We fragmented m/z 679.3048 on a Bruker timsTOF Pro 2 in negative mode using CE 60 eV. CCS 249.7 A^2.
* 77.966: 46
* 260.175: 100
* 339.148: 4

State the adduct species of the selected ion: [2M-H]-
From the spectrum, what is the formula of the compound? C15H24N4O3S
Label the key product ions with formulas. 260.175 C15H22N3O-; 77.966 NO2S-
How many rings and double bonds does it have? 6
Connectivity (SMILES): c1c(C)cc(C)cc1NC(=O)CN1CCCN(S(N)(=O)=O)CC1
Name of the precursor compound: N-(3,5-dimethylphenyl)-2-(4-sulfamoyl-1,4-diazepan-1-yl)acetamide
